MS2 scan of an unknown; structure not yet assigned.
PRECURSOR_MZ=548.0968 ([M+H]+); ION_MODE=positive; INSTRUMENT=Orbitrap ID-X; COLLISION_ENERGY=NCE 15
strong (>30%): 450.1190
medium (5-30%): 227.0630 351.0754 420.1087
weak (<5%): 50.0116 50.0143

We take [M+H]+, so the intact neutral weighs 548.0968 - 1.0073 = 547.0895 Da.
Taking C23H20F2N5O5PS from the 330 candidates at 5 ppm (+0.8 ppm error, RDBE 16).
MS2 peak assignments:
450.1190 C23H18F2N5OS+, loss of phosphoric acid (H3O4P)
420.1087 C22H16F2N5S+, loss of CH5O5P
Structural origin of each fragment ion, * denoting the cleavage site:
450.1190 *COC(Cn1cncn1)(c1ccc(F)cc1F)C(C)c1nc(-c2ccc(C#N)cc2)cs1
420.1087 *C(Cn1cncn1)(c1ccc(F)cc1F)C(C)c1nc(-c2ccc(C#N)cc2)cs1
Answer: Fosravuconazole; C23H20F2N5O5PS; CC(c1nc(-c2ccc(C#N)cc2)cs1)C(Cn1cncn1)(OCOP(=O)(O)O)c1ccc(F)cc1F
Ontology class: Benzene and substituted derivatives / Phenylpropanes
